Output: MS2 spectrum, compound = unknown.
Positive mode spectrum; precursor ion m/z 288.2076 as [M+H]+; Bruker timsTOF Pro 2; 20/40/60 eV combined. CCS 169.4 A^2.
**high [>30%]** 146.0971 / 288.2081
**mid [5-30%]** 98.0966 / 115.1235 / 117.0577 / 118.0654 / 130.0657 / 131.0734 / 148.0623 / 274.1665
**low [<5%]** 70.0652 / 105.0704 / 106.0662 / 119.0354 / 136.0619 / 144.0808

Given [M+H]+, one obtains M = 288.2076 - 1.0073 = 287.2003 Da.
Candidate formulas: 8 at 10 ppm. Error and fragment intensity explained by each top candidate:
C17H25N3O +2.0 ppm, 83%
C14H26FN3O2 -2.0 ppm, 15%
C15H30NO2P -3.8 ppm, 11%
C10H22FN9 +7.3 ppm, 30%
C14H29N3OS -9.8 ppm, 14%
Top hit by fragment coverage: C17H25N3O [+2.0 ppm, RDBE 7]
Subformula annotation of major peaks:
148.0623 C8H8N2O+, loss of C9H18N
146.0971 C10H12N+, loss of C7H14N2O
131.0734 C9H9N+, loss of C8H17N2O
130.0657 C9H8N+, loss of C8H18N2O
119.0354 C7H5NO+, loss of C10H21N2
118.0654 C8H8N+, loss of C9H18N2O
117.0577 C8H7N+, loss of C9H19N2O
115.1235 C6H15N2+, loss of C11H11NO
98.0966 C6H12N+, loss of C11H14N2O
Structural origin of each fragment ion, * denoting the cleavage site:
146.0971 *C1CC(C)Nc2ccccc21
131.0734 *C1CC(*)c2ccccc2N1
130.0657 *C1CC(*)c2ccccc2N1
118.0654 *c1ccccc1NC(*)C
Here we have 2-methyl-N-(1-methylpiperidin-4-yl)-1,2,3,4-tetrahydroquinoline-4-carboxamide, C17H25N3O, whose SMILES is CC1CC(C(=O)NC2CCN(C)CC2)c2ccccc2N1.
